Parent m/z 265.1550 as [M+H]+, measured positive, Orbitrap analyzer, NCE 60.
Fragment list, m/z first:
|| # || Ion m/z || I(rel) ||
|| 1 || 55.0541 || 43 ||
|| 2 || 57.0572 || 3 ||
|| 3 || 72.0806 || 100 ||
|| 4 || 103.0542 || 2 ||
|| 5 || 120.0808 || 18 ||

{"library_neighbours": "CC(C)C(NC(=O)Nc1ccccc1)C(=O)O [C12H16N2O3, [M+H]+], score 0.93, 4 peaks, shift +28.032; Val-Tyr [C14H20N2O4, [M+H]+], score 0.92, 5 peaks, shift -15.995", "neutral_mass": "264.1474", "formula": "C14H20N2O3", "fragments": "120.0808 C8H10N+, 72.0806 C4H10N+, 55.0541 C4H7+", "name": "H-val-phe-oh", "smiles": "CC(C)C(N)C(=O)NC(Cc1ccccc1)C(=O)O"}
